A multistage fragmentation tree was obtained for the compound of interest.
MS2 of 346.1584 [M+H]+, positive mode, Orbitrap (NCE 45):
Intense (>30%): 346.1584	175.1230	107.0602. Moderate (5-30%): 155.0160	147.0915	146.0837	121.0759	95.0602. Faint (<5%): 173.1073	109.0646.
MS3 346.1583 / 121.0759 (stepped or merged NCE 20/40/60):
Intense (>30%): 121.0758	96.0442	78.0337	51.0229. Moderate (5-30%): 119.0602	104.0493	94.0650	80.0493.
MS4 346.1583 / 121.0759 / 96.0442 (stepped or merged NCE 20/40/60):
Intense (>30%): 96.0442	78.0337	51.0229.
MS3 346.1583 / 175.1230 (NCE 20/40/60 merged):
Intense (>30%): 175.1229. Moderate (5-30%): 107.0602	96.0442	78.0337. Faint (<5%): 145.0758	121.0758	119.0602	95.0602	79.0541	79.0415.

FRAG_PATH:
C18H24N3O2S+, minus C11H15NO2S gives C7H9N2+
C18H24N3O2S+, minus C7H9NO2S gives C11H15N2+
1. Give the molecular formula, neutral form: C18H23N3O2S
2. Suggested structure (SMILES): Cc1cccc(S(=O)(=O)NCC2CCN(c3ccccn3)CC2)c1
